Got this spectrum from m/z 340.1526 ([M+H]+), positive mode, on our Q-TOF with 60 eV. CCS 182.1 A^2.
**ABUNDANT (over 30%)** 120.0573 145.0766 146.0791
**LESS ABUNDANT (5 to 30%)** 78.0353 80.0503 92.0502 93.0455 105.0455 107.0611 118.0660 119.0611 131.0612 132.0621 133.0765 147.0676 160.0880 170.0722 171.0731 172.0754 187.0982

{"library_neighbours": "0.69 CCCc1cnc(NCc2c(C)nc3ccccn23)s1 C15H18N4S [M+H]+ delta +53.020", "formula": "C16H17N7O2", "fragments": "187.0982 C10H11N4+; 145.0766 C9H9N2+; 131.0612 C8H7N2+; 120.0573 C6H6N3+; 119.0611 C7H7N2+", "rdbe": "12", "smiles": "Cc1cc2c(N3CC(Nc4ncc([N+](=O)[O-])cc4C)C3)nccn2n1"}
